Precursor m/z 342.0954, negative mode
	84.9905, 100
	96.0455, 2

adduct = [M-H]-
formula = C16H16F3NO4
fragments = 84.9905 CF3O-
rdbe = 8
smiles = O=C(NC1(C(=O)O)CCC1)C1CC1c1ccccc1OC(F)(F)F
instrument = Bruker timsTOF Pro 2
collision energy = 60 eV
ccs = 184.7
